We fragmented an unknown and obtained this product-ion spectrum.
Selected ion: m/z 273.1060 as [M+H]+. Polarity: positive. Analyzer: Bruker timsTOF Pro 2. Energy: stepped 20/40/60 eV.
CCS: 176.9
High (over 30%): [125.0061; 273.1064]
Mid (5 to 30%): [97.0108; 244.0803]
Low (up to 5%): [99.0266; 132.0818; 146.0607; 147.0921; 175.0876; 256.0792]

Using [M+H]+, the arithmetic 273.1060 - 1.0073 gives 272.0987 Da for M.
formula_candidates=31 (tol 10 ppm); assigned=C15H16N2OS; error=+1.4 ppm; rdbe=9
Breaking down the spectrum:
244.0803 C14H14NOS+, loss of CH3N
125.0061 C6H5OS+, loss of C9H12N2
97.0108 C5H5S+, loss of C10H12N2O
Solution: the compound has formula C15H16N2OS and SMILES c1c(NC(=O)c2sccc2C)ccc2c1CNCC2.
